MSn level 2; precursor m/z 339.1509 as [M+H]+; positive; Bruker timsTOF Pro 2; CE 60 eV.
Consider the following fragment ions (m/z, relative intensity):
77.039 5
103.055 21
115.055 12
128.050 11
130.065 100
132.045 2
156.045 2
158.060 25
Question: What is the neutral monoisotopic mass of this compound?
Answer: 338.1431
Question: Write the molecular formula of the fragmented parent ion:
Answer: C20H20FN2O2+
Question: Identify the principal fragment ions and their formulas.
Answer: 158.060 C10H8NO+, 130.065 C9H8N+, 103.055 C8H7+
Question: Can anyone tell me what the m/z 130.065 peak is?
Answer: C9H8N+
Question: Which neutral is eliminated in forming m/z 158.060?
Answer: C10H12FNO
Question: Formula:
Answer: C20H19FN2O2
Question: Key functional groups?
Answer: tertiary amine, benzene ring, pyridine, morpholine, aryl fluoride
Question: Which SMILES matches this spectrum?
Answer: O=c1[nH]c2ccccc2cc1CN1CCOC(c2cccc(F)c2)C1
